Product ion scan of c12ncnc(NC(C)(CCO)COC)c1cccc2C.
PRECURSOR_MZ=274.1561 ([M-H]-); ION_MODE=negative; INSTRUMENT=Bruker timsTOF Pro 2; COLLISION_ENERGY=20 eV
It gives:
274.157(1.00) "C15H20N3O2-"
242.130(0.59) "C14H16N3O-"
224.119(0.08) "C14H14N3-"
212.120(0.58) "C13H14N3-"
198.104(0.06) "C12H12N3-"
158.072(0.14) "C9H8N3-"
141.045(0.02) "C9H5N2-"
